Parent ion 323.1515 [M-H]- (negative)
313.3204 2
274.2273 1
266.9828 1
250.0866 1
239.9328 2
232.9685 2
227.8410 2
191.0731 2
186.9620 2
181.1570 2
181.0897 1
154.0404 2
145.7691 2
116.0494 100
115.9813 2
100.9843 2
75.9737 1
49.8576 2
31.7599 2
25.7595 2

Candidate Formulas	C18H20N4O2 (+0.5 ppm), C13H21ClN8 (+3.1 ppm), C11H25FN6S2 (+6.7 ppm); 33 CHNOPSFCl formulas within 10 ppm
Formula	C18H20N4O2
Fragments	116.0494 C8H6N-
Groups	amide, benzene ring, indole, imidazole
Smiles	Cn1cncc1C1CC(NC(=O)c2cc3ccccc3[nH]2)CCO1
Instrument	Bruker timsTOF Pro 2
Collision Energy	60 eV
Ccs	191.0
